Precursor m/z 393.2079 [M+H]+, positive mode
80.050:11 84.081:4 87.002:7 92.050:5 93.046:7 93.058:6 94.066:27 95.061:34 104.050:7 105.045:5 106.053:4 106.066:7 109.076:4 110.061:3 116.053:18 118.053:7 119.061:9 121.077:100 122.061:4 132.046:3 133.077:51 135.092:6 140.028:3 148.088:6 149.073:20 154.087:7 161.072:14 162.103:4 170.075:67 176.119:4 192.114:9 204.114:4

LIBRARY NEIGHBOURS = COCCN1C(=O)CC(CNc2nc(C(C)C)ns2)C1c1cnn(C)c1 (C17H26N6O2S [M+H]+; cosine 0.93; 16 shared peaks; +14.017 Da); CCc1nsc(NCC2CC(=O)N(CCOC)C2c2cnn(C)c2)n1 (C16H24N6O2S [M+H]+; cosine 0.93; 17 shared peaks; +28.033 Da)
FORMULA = C18H28N6O2S
PRECURSOR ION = C18H29N6O2S+
SMILES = COCCN1C(=O)CC(CNc2nc(C(C)(C)C)ns2)C1c1cnn(C)c1
INSTRUMENT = Bruker timsTOF Pro 2
COLLISION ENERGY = 60 eV
CCS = 193.6
